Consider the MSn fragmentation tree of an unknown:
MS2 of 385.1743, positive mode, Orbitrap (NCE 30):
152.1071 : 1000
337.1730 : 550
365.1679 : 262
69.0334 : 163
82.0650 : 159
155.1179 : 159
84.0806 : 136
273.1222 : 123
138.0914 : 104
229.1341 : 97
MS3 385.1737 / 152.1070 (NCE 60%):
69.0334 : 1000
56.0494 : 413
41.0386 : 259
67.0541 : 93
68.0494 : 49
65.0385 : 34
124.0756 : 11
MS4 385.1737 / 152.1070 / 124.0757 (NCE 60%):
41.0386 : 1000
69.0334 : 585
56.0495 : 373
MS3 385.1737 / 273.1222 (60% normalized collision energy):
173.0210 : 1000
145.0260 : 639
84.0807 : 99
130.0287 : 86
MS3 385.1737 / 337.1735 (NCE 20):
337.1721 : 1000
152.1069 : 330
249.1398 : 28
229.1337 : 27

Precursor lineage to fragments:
C19H24F3N2O3+, minus C10H10F3NO2 gives C9H14NO+, minus C2H4 gives C7H10NO+
C19H24F3N2O3+, minus C4H7F3 gives C15H17N2O3+
1. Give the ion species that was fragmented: [M+H]+
2. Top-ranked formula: C19H23F3N2O3
3. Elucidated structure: CC(Oc1ccccc1C(F)(F)F)C(=O)N1CCC(NC(=O)C2CC2)CC1
